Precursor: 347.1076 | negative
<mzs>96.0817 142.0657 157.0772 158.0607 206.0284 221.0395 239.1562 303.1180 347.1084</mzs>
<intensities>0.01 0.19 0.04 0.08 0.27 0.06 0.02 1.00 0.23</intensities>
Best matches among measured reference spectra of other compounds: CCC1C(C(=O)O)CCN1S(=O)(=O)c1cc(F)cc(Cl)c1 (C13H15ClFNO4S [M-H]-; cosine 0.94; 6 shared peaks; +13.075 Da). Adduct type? [M-H]-. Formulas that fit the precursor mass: C17H20N2O4S (+1.4 ppm), C12H15F3N6O3 (-2.6 ppm), C14H24ClF3O2S (+3.2 ppm), C12H21ClN6O2S (+3.9 ppm); 92 CHNOPSFCl formulas within 10 ppm. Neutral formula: C17H20N2O4S. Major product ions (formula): 303.1180 C16H19N2O2S-; 221.0395 C10H9N2O2S-; 206.0284 C10H8NO2S-; 142.0657 C10H8N-. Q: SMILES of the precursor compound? CCC1C(C(=O)O)CCN1S(=O)(=O)c1cccc2ccc(C)nc12. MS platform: Bruker timsTOF Pro 2. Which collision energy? stepped 20/40/60 eV. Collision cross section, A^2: 180.2.
